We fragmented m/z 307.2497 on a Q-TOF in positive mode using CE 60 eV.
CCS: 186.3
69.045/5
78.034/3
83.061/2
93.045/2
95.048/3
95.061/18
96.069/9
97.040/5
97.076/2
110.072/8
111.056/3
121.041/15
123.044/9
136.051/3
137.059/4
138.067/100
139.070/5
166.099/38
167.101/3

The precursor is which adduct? [M+H]+
Suggest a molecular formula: C17H30N4O
Ion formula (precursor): C17H31N4O+
What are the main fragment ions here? 166.099 C8H12N3O+, 138.067 C6H8N3O+, 121.041 C6H5N2O+, 110.072 C5H8N3+, 97.040 C4H5N2O+, 96.069 C5H8N2+, 95.061 C5H7N2+, 69.045 C3H5N2+
Tentative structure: CCC1CCC(N(C)C(=O)Nc2c(C)nn(CC)c2C)CC1
